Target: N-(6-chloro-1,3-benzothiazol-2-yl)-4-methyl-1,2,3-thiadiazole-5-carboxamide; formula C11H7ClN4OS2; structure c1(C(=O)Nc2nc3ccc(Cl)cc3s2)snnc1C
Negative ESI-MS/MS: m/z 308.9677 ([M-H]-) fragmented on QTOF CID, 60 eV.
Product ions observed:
69.989: 2%
70.997: 100%
81.976: 6% "C3NS-"
131.992: 44% "C7H2NS-"
145.993: 3%
167.968: 28% "C7H3ClNS-"
181.971: 47% "C7H3ClN2S-"
185.017: 9%
205.972: 2%
220.992: 3%
CCS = 164.1
